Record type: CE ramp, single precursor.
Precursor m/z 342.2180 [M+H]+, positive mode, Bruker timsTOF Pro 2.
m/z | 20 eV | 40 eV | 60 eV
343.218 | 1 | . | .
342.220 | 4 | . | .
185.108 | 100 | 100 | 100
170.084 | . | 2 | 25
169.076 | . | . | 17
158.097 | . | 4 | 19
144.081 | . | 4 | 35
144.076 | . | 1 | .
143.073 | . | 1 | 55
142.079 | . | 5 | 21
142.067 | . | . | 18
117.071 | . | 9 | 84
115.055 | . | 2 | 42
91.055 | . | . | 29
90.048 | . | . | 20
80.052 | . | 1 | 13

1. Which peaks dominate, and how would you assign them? 185.108 C12H13N2+, 170.084 C11H10N2+, 169.076 C11H9N2+, 158.097 C11H12N+, 144.081 C10H10N+, 143.073 C10H9N+, 142.079 C11H10+, 142.067 C10H8N+
2. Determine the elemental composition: C20H27N3O2
3. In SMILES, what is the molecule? CC1C(C(=O)O)CCC(C)N1Cc1ccc(-n2nc(C)cc2C)cc1
